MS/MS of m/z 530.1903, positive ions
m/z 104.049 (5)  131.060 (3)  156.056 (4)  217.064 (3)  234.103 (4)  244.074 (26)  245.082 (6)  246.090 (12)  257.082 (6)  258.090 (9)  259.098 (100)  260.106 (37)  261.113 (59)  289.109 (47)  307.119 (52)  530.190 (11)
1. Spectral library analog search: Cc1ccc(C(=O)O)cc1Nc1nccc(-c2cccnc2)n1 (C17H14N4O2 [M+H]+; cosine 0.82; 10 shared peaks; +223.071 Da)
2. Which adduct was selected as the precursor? [M+H]+
3. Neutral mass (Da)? 529.1838
4. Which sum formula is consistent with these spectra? C28H22F3N7O
5. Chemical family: Benzenoids > Benzene and substituted derivatives > Anilides
6. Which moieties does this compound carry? amide, aniline nitrogen, benzene ring, pyridine, imidazole, pyrimidine, trifluoromethyl
7. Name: Nilotinib
8. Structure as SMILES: Cc1cn(-c2cc(NC(=O)c3ccc(C)c(Nc4nccc(-c5cccnc5)n4)c3)cc(C(F)(F)F)c2)cn1
9. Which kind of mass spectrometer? Orbitrap ID-X, MSn scans merged into one pseudo-MS2
10. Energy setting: NCE 20/40/45/60 merged
